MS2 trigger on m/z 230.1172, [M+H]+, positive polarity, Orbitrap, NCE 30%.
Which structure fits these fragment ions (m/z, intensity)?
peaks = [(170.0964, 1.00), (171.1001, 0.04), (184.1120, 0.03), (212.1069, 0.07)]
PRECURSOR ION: C14H16NO2+
FORMULA: C14H15NO2
RDBE: 8
GROUPS: carboxylic acid; benzene ring; indole
SMILES: O=C(O)CC1CCCc2c1[nH]c1ccccc21
